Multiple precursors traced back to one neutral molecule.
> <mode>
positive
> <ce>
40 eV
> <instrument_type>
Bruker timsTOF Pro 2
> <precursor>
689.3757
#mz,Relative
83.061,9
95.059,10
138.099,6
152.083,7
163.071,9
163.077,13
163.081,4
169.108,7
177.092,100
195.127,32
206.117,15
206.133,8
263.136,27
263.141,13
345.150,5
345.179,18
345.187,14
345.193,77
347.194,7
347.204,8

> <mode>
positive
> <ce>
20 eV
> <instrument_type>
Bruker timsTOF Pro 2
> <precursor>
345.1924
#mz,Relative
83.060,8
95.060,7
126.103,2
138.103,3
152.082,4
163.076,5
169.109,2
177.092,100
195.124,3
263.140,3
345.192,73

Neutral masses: 344.1842 from 689.3757 as [2M+H]+; 344.1851 from 345.1924 as [M+H]+.
Question: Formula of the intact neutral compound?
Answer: C18H24N4O3
Question: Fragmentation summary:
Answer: from the [2M+H]+ precursor, 345.193 C18H25N4O3+; 206.117 C12H16NO2+; 177.092 C11H13O2+; 95.059 C5H7N2+; 83.061 C4H7N2+
Question: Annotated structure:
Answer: CC(NC(=O)N(C)Cc1cnn(C)c1)c1ccc2c(c1)OCCCO2
